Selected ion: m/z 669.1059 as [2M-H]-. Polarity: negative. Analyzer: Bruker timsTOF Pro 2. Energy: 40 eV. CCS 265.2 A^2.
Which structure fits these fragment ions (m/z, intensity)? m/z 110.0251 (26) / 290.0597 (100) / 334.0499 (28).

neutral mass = 335.0561
formula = C16H14ClNO5
groups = carboxylic acid; amide; benzene ring; furan; aryl chloride
smiles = O=C(O)c1coc(C(=O)NC2CCOC2c2ccc(Cl)cc2)c1
